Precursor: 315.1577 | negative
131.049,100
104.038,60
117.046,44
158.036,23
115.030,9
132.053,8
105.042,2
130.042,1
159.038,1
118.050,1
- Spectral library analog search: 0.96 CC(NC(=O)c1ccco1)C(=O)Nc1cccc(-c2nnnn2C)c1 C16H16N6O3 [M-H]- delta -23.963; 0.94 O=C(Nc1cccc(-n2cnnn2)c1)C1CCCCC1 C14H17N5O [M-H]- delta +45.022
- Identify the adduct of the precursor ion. [M-H]-
- Formula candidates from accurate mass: C15H20N6O2 (+0.6 ppm), C10H20F4N6O (+4.8 ppm), C14H25ClN4O2 (-5.1 ppm), C9H22F2N6O4 (-6.6 ppm), C17H26F2OS (-7.2 ppm); 30 CHNOPSFCl formulas within 10 ppm
- Composition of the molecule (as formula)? C15H20N6O2
- Main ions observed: 117.046 C7H5N2-
- Which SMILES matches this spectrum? c1c(NC(=O)CNC(=O)C(C)(C)C)cccc1-c1nnnn1C
- Which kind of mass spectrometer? Bruker timsTOF Pro 2
- CE: 60 eV
- CCS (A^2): 182.4
